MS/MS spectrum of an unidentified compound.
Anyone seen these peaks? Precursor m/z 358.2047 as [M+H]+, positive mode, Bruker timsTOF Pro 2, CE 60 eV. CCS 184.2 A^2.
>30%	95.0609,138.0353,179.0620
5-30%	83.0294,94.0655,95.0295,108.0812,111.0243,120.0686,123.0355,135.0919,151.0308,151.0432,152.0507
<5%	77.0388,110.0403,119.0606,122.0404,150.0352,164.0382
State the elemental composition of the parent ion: C19H25FN5O+
Give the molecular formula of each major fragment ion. 179.0620 C9H8FN2O+; 138.0353 C7H5FNO+; 95.0609 C5H7N2+
Molecular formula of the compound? C19H24FN5O
2D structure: CN(CC1CCCN(C)C1c1cnn(C)c1)c1nc2cc(F)ccc2o1
